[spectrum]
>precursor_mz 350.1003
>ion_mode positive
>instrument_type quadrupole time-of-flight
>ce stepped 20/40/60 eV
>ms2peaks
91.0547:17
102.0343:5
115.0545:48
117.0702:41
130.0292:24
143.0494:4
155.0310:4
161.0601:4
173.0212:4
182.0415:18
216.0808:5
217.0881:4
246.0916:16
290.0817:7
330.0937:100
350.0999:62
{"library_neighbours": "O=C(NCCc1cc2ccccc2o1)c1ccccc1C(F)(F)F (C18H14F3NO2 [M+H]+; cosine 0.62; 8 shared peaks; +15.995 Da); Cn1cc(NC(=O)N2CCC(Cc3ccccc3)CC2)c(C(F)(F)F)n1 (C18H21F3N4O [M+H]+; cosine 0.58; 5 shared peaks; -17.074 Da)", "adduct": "[M+H]+", "neutral_mass": "349.0926", "formula": "C18H14F3NO3", "precursor_ion": "C18H15F3NO3+", "groups": "carboxylic acid, amide, benzene ring, trifluoromethyl", "smiles": "O=C(O)c1ccc2c(c1)CN(C(=O)c1ccccc1C(F)(F)F)CC2"}
